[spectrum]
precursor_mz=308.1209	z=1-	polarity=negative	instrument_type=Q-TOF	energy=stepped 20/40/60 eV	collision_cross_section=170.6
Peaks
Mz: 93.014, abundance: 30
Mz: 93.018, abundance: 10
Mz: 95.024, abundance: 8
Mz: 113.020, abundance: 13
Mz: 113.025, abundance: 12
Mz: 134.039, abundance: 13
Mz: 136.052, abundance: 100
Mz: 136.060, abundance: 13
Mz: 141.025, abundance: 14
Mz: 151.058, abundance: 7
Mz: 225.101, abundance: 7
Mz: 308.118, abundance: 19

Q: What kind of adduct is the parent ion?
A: [M-H]-
Q: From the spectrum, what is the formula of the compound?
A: C15H17F2N3O2
Q: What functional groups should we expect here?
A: urea, benzene ring, aryl fluoride
Q: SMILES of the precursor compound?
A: CCC(NC(=O)NCc1cc(C)no1)c1ccc(F)cc1F
Q: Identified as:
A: 1-[1-(2,4-difluorophenyl)propyl]-3-[(3-methyl-1,2-oxazol-5-yl)methyl]urea
